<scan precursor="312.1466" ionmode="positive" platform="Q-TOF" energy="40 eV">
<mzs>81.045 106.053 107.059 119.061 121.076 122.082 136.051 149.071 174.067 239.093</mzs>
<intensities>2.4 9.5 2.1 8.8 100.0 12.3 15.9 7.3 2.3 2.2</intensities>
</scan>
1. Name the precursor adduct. [M+H]+
2. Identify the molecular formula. C16H17N5O2
3. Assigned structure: CCOc1ncccc1-c1noc(C2CCCc3nccn32)n1
